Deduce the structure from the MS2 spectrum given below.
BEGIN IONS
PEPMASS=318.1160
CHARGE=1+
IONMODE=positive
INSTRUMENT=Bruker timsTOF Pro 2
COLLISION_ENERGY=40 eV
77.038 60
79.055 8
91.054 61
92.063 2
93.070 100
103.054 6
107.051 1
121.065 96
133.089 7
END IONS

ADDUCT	[M+H]+
FORMULA	C17H19NO3S
SMILES	CN(Cc1ccc(CO)cc1)C1CS(=O)(=O)c2ccccc21
